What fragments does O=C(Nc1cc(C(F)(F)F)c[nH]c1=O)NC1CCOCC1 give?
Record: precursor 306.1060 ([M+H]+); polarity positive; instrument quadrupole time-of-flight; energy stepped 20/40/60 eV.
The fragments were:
Small peaks (up to 5%)	114.0162; 149.0325 [C5H4F3N2+]; 161.0296
Mid-size peaks (5 to 30%)	161.0340 [C8H5N2O2+]; 205.0218 [C7H4F3N2O2+]
Big peaks (over 30%)	141.0261 [C6H3F2N2+]; 179.0431 [C6H6F3N2O+]
CCS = 167.9
